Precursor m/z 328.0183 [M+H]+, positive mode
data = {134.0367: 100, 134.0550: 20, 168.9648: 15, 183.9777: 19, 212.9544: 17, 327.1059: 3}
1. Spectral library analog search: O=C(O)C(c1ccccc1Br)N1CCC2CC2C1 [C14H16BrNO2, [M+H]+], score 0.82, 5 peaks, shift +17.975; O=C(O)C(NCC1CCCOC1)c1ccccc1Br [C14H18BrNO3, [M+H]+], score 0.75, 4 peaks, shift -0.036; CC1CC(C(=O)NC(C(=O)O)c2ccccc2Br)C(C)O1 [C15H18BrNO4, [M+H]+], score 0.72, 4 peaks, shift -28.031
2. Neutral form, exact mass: 327.0106
3. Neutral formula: C13H14BrNO4
4. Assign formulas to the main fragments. 212.9544 C8H6BrO2+, 183.9777 C7H7BrN+, 134.0367 C8H6O2+
5. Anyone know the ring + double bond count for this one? 7
6. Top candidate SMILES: O=C(NC(C(=O)O)c1ccccc1Br)C1CCOC1
7. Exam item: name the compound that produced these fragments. 2-(2-bromophenyl)-2-[(oxolan-3-yl)formamido]acetic acid
8. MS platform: Bruker timsTOF Pro 2
9. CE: 40 eV
10. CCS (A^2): 161.9
